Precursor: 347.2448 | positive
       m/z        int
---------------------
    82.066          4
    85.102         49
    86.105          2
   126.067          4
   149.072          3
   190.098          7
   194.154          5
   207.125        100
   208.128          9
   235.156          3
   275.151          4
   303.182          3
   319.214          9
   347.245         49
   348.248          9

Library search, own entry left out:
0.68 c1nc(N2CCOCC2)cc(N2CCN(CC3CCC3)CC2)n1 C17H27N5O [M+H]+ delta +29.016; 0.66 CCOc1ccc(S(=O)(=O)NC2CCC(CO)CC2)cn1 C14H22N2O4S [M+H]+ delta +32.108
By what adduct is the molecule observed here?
[M+H]+
Formulas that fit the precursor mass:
C16H31FN4O3 (-1.4 ppm), C19H30N4O2 (+1.9 ppm), C17H35N2O3P (-2.9 ppm), C19H38OS2 (+3.2 ppm), C18H34O6 (+5.7 ppm); 18 CHNOPSFCl formulas within 10 ppm
Molecular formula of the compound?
C19H30N4O2
What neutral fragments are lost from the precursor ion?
C2H4 (ethylene) to 319.214
Which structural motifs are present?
amide; piperazine; pyrrolidine; pyrimidine
Tentative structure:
CCOc1cc(N2CC3CC2CN3C(=O)C(C)(CC)CC)nc(C)n1
MS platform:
Bruker timsTOF Pro 2
Energy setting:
40 eV
Collision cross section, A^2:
189.9
